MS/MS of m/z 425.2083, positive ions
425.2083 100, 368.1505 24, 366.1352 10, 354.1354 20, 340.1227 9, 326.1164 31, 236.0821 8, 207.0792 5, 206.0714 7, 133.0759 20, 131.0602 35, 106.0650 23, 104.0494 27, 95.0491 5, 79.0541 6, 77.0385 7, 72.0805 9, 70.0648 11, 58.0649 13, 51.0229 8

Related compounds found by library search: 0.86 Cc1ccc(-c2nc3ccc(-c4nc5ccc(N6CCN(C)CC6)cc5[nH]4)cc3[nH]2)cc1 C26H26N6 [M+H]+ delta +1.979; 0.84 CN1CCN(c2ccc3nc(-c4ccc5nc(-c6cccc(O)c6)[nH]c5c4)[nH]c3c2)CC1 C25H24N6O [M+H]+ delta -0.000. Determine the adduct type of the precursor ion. [M+H]+. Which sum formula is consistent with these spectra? C25H24N6O. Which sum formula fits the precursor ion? C25H25N6O+. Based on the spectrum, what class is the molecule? Phenylbenzimidazoles. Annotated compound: Pibenzimol. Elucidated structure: CN1CCN(c2ccc3nc(-c4ccc5nc(-c6ccc(O)cc6)[nH]c5c4)[nH]c3c2)CC1. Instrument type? Orbitrap ID-X, MSn scans merged into one pseudo-MS2. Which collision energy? stepped or merged NCE 20/40/60/75.
